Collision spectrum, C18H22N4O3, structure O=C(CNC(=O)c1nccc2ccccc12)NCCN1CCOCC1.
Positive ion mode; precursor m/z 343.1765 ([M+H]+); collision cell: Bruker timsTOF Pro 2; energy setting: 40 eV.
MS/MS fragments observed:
       m/z     height
  114.0920         13
  128.0499         58
  146.0609          2
  156.0450         28
  181.0769          4
  185.0714        100
  210.1033          7
  238.0985          5
  256.1093          7
Ion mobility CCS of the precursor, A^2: 176.4
